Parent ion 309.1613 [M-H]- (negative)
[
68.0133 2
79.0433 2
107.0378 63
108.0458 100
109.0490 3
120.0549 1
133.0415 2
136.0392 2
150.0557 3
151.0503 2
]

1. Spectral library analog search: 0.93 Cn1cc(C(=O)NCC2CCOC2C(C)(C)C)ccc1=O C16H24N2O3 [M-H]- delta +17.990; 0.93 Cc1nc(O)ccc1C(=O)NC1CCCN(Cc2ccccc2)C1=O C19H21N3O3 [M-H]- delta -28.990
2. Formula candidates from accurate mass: C11H24ClFN6O (+0.5 ppm), C19H22N2O2 (+1.4 ppm), C14H23ClN6 (+4.2 ppm); 25 CHNOPSFCl formulas within 10 ppm
3. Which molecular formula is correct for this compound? C19H22N2O2
4. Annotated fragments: 108.0458 C6H6NO-; 107.0378 C6H5NO-
5. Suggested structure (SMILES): Cc1ccc(C)c(C2CCCN2C(=O)c2c[nH]c(C)cc2=O)c1
6. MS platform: Bruker timsTOF Pro 2
7. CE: 60 eV
8. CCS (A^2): 178.5
